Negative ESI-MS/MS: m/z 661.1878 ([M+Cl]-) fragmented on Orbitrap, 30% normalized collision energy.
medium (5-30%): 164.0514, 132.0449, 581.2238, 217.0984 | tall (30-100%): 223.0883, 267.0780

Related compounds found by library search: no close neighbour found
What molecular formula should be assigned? C31H32F2N4O8
Main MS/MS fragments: 581.2238 C30H31F2N4O6-; 267.0780 C15H11N2O3-; 223.0883 C11H12FN2O2-; 217.0984 C12H13N2O2-; 164.0514 C9H7FNO-; 132.0449 C8H6NO-
Suggested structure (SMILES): CC(=O)NCC1CN(c2ccc(OCC3(O)CCN(c4cc5c(cc4F)c(=O)c(C(=O)O)cn5C4CC4)CC3)c(F)c2)C(=O)O1
